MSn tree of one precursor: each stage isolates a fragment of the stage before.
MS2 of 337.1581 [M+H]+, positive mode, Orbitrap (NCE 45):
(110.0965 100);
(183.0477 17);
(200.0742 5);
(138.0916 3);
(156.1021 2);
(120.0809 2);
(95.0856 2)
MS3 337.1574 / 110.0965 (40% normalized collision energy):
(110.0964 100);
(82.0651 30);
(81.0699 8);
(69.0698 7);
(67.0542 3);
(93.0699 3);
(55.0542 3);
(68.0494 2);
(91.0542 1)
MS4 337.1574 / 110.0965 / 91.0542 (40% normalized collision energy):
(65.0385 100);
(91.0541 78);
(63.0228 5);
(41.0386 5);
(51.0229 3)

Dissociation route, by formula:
C17H25N2O3S+, minus C10H13NO3S gives C7H12N+, minus H5N gives C7H7+
1. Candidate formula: C17H24N2O3S
2. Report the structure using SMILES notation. C12(C(=O)NCCc3ccccc3S(C)(=O)=O)CCCC1NCC2
